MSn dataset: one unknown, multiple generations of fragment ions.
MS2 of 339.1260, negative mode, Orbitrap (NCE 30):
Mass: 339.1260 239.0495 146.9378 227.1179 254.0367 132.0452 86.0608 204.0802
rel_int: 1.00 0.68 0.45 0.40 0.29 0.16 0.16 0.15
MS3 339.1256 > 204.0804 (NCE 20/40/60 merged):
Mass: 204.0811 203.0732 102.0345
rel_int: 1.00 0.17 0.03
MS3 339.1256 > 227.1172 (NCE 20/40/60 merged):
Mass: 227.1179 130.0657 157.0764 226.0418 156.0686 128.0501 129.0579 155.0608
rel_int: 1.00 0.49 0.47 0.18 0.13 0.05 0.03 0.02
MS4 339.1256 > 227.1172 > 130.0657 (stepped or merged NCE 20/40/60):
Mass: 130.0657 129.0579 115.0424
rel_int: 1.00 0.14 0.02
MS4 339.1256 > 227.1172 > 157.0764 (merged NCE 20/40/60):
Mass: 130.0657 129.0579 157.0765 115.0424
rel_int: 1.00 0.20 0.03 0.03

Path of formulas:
C20H20ClN2O- -(C5H10ClNO)-> C15H10N-
C20H20ClN2O- -(C6H5Cl)-> C14H15N2O- -(C5H7NO)-> C9H8N-
C20H20ClN2O- -(C6H5Cl)-> C14H15N2O- -(C4H6O)-> C10H9N2-
Q: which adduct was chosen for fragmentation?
[M-H]-
Empirical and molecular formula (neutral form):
C20H21ClN2O
Structure, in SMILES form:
CC(C)C(=O)NCC(c1ccccc1Cl)c1c[nH]c2ccccc12
Name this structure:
N-[2-(2-chlorophenyl)-2-(1H-indol-3-yl)ethyl]-2-methylpropanamide
